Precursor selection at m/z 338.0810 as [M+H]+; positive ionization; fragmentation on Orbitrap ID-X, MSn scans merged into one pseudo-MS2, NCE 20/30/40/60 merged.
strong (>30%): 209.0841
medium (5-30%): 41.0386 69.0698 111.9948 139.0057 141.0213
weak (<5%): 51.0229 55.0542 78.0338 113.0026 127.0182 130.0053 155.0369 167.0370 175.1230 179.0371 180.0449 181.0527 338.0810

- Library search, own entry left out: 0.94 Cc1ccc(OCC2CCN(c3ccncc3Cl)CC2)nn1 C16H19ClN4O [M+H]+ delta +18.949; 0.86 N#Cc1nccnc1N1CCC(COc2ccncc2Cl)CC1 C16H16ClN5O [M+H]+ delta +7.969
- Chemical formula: C16H17Cl2N3O
- Formula, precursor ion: C16H18Cl2N3O+
- How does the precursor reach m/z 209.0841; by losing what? C5H4ClNO
- In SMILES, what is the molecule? Clc1cnccc1OCC1CCN(c2ccncc2Cl)CC1
